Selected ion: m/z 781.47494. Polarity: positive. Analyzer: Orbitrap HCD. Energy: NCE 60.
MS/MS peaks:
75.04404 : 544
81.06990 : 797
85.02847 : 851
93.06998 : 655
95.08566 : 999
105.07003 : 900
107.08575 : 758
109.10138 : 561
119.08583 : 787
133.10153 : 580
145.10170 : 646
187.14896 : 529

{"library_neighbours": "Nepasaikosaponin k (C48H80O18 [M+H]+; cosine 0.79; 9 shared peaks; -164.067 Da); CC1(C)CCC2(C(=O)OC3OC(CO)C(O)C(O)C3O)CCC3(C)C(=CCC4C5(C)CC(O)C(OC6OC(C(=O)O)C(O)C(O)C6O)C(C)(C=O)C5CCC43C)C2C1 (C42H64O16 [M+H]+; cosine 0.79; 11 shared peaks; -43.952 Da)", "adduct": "[M+H]+", "formula": "C42H68O13", "fragments": "119.08583 C9H11+; 105.07003 C8H9+; 95.08566 C7H11+; 85.02847 C4H5O2+; 81.06990 C6H9+", "class": "Lipids and lipid-like molecules / Prenol lipids", "groups": "alcohol, glycoside", "smiles": "CC1OC(OC2CCC3(C)C(CCC4(C)C3C=CC3=C5CC(C)(C)CCC5(CO)C(O)CC34C)C2(C)CO)C(O)C(OC2OC(CO)C(O)C(O)C2O)C1O", "name": "saikosaponin B", "main_family": "Apiaceae"}
